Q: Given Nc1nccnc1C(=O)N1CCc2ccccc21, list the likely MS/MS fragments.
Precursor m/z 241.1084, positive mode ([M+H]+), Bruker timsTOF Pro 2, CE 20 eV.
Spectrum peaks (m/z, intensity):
Minor (0-5%): 112.051 118.065
Intermediate (5-30%): 120.081 124.051
Dominant (30-100%): 94.040 96.056 122.035 241.109
